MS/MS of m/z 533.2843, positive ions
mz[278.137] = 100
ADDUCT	[2M+Na]+
NEUTRAL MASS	255.1471
FORMULA	C13H21NO4
INSTRUMENT	Bruker timsTOF Pro 2
COLLISION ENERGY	stepped 20/40/60 eV
CCS	220.9
